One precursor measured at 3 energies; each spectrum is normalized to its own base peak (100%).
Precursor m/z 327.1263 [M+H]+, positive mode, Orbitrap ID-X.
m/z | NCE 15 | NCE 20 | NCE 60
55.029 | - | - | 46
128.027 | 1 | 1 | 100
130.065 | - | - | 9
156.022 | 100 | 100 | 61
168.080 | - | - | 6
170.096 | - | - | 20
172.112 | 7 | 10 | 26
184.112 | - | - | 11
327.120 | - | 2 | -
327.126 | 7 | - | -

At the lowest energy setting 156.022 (C5H6N3OS+) is the base peak; at the highest, 128.027 (C4H6N3S+) is.
formula: C17H18N4OS
smiles: c1(SCC(=O)n2c3c(c4ccccc42)CCCC3)nncn1C
